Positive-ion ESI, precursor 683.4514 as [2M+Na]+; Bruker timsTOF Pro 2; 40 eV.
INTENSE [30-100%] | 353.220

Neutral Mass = 330.2307
Formula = C20H30N2O2
Fragments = 353.220 C20H30N2NaO2+
